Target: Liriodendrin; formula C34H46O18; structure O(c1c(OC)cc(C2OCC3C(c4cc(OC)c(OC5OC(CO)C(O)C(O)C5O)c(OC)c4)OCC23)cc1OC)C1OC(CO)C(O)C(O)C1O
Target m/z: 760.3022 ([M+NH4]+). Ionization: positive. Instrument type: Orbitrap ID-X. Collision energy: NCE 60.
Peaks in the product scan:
+++, > 30 %:
145.0648 [C10H9O+], 167.0705 [C9H11O3+], 173.0598 [C11H9O2+], 190.0626 [C11H10O3+], 217.0861 [C13H13O3+]
++, 5–30 %:
81.0334 [C5H5O+], 107.0489 [C7H7O+], 115.0542 [C9H7+], 117.0698, 156.0564 [C11H8O+], 205.0860 [C12H13O3+], 315.0872 [C17H15O6+]
